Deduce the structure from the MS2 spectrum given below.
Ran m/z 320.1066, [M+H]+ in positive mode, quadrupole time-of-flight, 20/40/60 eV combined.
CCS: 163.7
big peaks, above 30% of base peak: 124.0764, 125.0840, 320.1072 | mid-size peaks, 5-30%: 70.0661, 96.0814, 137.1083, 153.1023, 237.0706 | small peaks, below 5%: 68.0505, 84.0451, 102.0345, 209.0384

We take [M+H]+, so the intact neutral weighs 320.1066 - 1.0073 = 319.0993 Da.
Accurate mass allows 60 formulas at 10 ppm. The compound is C15H17N3O3S (+0.8 ppm, 9 rings plus double bonds).
Candidate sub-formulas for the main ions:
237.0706 C11H13N2O2S+, loss of C4H5NO
153.1023 C8H13N2O+, loss of C7H5NO2S
137.1083 C8H13N2+, loss of C7H5NO3S
125.0840 C7H11NO+, loss of C8H7N2O2S
124.0764 C7H10NO+, loss of C8H8N2O2S
96.0814 C6H10N+, loss of C9H8N2O3S
70.0661 C4H8N+, loss of C11H10N2O3S; pyrrolinium (proline/pyrrolidine immonium)
Observed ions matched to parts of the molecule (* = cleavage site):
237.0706 *CCC(*)N(C)S(=O)(=O)c1ccccc1C#N
153.1023 *N(C)C1CCN(CC=C)C1=O
125.0840 *C1CCN(CC=C)C1=O
124.0764 *C1CCN(CC=C)C1=O
The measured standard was 2-cyano-N-methyl-N-[2-oxo-1-(prop-2-en-1-yl)pyrrolidin-3-yl]benzene-1-sulfonamide (C15H17N3O3S), SMILES O=S(=O)(c1ccccc1C#N)N(C)C1CCN(CC=C)C1=O.
